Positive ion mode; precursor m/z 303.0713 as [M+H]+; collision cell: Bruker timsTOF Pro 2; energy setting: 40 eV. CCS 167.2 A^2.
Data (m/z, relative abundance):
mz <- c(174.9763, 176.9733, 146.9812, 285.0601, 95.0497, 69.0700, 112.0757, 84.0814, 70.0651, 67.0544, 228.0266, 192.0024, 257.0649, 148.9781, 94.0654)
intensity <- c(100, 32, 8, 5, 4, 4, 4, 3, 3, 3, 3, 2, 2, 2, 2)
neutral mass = 302.0634
precursor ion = C13H14ClF2N2O2+
formula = C13H13ClF2N2O2
rdbe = 7
groups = amide; lactam; benzene ring; aryl fluoride; aryl chloride
smiles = O=C(NCC1CCCC(=O)N1)c1cc(F)c(Cl)cc1F
name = 4-chloro-2,5-difluoro-N-{[(2R)-6-oxopiperidin-2-yl]methyl}benzamide
